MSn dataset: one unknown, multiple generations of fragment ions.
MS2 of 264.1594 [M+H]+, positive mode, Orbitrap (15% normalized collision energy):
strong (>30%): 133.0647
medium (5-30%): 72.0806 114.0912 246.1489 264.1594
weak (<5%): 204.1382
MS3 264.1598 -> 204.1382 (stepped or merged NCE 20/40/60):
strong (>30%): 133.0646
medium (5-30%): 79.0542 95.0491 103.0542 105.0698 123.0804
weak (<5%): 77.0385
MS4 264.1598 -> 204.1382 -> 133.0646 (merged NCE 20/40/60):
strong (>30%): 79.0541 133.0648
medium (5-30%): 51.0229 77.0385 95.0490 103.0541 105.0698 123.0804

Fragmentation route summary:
C15H22NO3+ -(C2H4O2)-> C13H18NO+ -(C4H9N)-> C9H9O+
Elemental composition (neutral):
C15H21NO3
SMILES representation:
c1cc(CC)ccc1C(=O)N(CCC(=O)O)C(C)C
